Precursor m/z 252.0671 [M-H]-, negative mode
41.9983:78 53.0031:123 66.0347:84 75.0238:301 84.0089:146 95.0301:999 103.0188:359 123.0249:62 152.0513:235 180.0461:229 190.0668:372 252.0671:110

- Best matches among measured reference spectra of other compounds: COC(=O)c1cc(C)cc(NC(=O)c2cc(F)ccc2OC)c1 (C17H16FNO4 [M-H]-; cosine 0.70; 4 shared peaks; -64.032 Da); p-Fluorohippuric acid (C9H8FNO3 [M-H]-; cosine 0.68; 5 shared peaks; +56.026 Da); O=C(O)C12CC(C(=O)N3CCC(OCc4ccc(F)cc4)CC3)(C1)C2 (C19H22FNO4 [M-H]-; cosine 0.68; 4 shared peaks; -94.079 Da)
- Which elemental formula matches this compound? C12H12FNO4
- Which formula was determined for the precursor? C12H11FNO4-
- Formula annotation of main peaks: 190.0668 C11H9FNO-; 103.0188 C7H3O-; 95.0301 C6H4F-
- RDBE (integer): 7
- Propose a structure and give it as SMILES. O=C(O)C1CC(O)CN1C(=O)c1ccc(F)cc1
- Instrument: Orbitrap ID-X, MSn scans merged into one pseudo-MS2
- Which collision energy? stepped or merged NCE 20/30/40/60
